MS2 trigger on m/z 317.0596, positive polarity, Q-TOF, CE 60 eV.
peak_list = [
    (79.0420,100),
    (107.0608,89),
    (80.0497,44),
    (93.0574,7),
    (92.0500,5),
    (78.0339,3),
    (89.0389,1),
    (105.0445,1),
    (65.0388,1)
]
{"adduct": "[M+H]+", "formula": "C15H12N2O4S", "name": "2-oxo-N-[(pyridin-3-yl)methyl]-2H-chromene-6-sulfonamide", "smiles": "c1cncc(CNS(=O)(=O)c2ccc3oc(=O)ccc3c2)c1"}
